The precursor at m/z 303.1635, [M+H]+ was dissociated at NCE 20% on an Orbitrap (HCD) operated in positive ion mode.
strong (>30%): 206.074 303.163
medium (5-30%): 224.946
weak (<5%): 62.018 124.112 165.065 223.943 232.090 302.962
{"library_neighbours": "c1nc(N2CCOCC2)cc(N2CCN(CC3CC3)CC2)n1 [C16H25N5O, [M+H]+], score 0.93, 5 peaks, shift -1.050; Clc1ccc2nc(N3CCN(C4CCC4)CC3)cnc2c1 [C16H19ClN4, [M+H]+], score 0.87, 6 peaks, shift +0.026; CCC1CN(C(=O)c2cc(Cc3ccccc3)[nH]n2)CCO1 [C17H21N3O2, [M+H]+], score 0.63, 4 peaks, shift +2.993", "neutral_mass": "302.1565", "formula": "C16H22N4S", "fragments": "232.090 C12H14N3S+; 206.074 C10H12N3S+", "name": "1-cyclobutyl-4-{6-ethylthieno[2,3-d]pyrimidin-4-yl}piperazine", "smiles": "CCc1cc2c(N3CCN(C4CCC4)CC3)ncnc2s1"}
